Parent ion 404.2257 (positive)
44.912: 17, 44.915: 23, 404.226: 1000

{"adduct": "[M+H]+", "neutral_mass": "403.2184", "formula": "C21H27F2N5O", "instrument": "Orbitrap ID-X", "collision_energy": "NCE 20%"}
